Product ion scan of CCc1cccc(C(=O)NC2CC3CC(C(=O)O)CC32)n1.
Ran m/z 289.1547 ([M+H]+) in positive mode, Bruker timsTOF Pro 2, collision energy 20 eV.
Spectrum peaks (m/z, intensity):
- S [30-100%]: 93.0709 [C7H9+]	151.0874 [C8H11N2O+]	289.1552 [C16H21N2O3+]
- M [5-30%]: 106.0658 [C7H8N+]	121.0654 [C8H9O+]	134.0608 [C8H8NO+]	243.1503 [C15H19N2O+]	271.1452 [C16H19N2O2+]
- W [0-5%]: 77.0399 [C6H5+]	91.0550 [C7H7+]	111.0812 [C7H11O+]	133.0767 [C8H9N2+]	139.0761 [C8H11O2+]	177.1030 [C10H13N2O+]
